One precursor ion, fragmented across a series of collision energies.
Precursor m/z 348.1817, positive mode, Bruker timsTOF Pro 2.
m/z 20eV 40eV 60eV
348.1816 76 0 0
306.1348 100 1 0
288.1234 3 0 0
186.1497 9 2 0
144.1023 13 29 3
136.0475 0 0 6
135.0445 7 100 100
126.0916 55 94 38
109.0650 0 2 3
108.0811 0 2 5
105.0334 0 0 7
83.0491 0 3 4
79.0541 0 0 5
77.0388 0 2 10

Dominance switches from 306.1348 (C16H20NO5+) to 135.0445 (C8H7O2+) across the collision energy range.
Adduct: [M+H]+. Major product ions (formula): 306.1348 C16H20NO5+; 144.1023 C7H14NO2+; 135.0445 C8H7O2+; 126.0916 C7H12NO+; 77.0388 C6H5+. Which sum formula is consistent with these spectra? C19H25NO5. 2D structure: O=C(Cc1ccc2c(c1)OCO2)N1CCCC(CC(=O)OC(C)C)C1. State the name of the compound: propan-2-yl 2-{1-[2-(1,3-dioxaindan-5-yl)acetyl]piperidin-3-yl}acetate.
